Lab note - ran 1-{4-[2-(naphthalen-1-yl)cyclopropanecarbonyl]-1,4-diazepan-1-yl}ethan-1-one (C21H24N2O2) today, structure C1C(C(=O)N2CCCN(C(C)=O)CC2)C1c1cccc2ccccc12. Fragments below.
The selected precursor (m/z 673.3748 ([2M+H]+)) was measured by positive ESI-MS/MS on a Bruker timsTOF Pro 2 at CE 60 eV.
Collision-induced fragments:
100.0760 13
101.1073 8
127.0875 6
143.1188 57
167.0863 32
177.0712 13
195.0814 100
295.1787 7
337.1905 7
Collision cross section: 249.0
